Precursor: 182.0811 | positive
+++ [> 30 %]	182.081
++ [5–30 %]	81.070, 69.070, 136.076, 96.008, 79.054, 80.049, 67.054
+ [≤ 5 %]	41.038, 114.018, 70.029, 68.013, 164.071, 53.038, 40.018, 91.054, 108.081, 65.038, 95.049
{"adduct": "[M+H]+", "candidate_formulas": "C9H11NO3 (-0.4 ppm), C7H13F2NS (+0.8 ppm), C4H12ClN5O (+4.3 ppm)", "formula": "C9H11NO3", "precursor_ion": "C9H12NO3+", "smiles": "o1cc(C(=O)O)nc1C1CCCC1", "instrument": "Orbitrap ID-X, MSn scans merged into one pseudo-MS2", "collision_energy": "NCE 20/40/45/60 merged"}
